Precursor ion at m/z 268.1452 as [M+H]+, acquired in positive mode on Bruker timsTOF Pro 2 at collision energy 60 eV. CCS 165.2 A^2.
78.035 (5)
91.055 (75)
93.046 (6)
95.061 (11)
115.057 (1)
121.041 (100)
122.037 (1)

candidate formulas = C13H18FN3O2 (-1.4 ppm), C16H17N3O (+2.9 ppm), C11H23FNO3P (-7.6 ppm), C12H23ClFNO2 (-8.3 ppm); 12 CHNOPSFCl formulas within 10 ppm
formula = C16H17N3O
fragments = 121.041 C6H5N2O+; 95.061 C5H7N2+; 91.055 C7H7+
groups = urea; benzene ring; pyridine
smiles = CC1CN(C(=O)Nc2ccncc2)C1c1ccccc1
